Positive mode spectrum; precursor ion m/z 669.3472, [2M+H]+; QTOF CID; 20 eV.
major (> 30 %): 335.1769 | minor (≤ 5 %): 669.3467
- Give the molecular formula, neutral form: C18H23FN2O3
- Precursor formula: C36H47F2N4O6+
